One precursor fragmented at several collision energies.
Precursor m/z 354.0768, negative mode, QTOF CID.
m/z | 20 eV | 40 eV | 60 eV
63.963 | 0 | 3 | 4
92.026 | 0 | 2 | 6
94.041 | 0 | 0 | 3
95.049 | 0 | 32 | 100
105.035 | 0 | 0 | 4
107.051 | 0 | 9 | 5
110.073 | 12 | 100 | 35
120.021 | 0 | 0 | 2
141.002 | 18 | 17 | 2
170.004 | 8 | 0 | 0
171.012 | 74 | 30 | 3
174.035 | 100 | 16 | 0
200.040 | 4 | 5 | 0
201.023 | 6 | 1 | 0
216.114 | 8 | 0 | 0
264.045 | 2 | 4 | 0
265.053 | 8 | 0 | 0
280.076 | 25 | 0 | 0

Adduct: [M-H]-
Fragments: 280.076 C12H14N3O3S-; 171.012 C7H7O3S-; 110.073 C5H8N3-
Formula: C14H17N3O6S
Smiles: COc1cc(S(=O)(=O)N(C)c2ccn(C)n2)cc(C(=O)O)c1OC
